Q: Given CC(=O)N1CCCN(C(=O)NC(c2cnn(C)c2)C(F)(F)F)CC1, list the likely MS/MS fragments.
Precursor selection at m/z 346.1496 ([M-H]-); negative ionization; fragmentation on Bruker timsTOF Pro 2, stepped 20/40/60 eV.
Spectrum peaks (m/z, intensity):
68.996	40
70.067	45
141.103	731
161.109	43
184.033	552
204.039	81
249.136	95
276.147	78
304.139	24
326.143	25
346.150	999
